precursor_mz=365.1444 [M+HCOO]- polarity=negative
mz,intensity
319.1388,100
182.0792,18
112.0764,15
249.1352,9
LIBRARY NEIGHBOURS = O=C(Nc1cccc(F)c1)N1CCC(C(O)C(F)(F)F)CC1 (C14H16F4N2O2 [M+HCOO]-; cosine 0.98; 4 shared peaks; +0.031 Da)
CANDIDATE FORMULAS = C13H19F3N4O2 (+0.6 ppm), C14H23F2N2O2P (-1.0 ppm), C9H21N8O3P (-3.8 ppm), C10H21ClN8O2 (-4.4 ppm), C11H24F3N2O3P (-4.6 ppm); 18 CHNOPSFCl formulas within 5 ppm
FORMULA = C13H19F3N4O2
FRAGMENTS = 319.1388 C13H18F3N4O2-; 249.1352 C12H17N4O2-; 112.0764 C6H10NO-
RDBE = 5
SMILES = C1CC(O)(C(F)(F)F)CCCN1C(=O)Nc1cc(C)nn1C
INSTRUMENT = Orbitrap ID-X
COLLISION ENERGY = NCE 20%
